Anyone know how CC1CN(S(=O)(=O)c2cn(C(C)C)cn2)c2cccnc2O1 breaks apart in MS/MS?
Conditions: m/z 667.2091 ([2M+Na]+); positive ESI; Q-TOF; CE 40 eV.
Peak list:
42.0127   2;
197.0382   13;
345.0992   100
